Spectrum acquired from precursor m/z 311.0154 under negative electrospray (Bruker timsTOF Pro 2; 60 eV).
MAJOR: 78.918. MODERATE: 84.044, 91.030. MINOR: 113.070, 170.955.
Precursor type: [M-H]-. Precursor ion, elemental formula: C11H12BrN4O2-. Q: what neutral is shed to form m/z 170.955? C6H8N2O2. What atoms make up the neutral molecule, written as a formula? C11H13BrN4O2. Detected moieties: lactam, urea, pyridine, piperazine, aryl bromide. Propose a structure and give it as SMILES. CC1C(=O)NCCN1C(=O)Nc1ccncc1Br.
